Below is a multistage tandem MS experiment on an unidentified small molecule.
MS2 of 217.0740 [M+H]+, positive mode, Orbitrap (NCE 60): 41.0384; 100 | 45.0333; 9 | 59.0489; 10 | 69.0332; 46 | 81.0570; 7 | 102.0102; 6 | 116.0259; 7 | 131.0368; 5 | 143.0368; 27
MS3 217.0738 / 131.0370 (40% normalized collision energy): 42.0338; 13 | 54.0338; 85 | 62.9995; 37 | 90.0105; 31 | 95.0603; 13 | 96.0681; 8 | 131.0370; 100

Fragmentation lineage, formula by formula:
C9H14ClN2O2+, minus C4H6O2 gives C5H8ClN2+
What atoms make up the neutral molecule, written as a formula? C9H13ClN2O2. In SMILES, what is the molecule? Cc1nn(CC(C)C(=O)O)c(C)c1Cl. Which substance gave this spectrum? 3-(4-chloro-3,5-dimethyl-1H-pyrazol-1-yl)-2-methylpropanoic acid.
